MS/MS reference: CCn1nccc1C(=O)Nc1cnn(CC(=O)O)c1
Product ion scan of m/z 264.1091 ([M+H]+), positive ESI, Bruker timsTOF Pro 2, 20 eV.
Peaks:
264.110 100 (C11H14N5O3+), 218.104 39 (C10H12N5O+), 142.062 32 (C5H8N3O2+),
236.078 30 (C9H10N5O3+), 95.024 24 (C4H3N2O+), 190.073 13 (C8H8N5O+),
218.067 9 (C9H8N5O2+), 123.055 7 (C6H7N2O+), 97.077 6 (C5H9N2+),
96.056 6 (C4H6N3+)
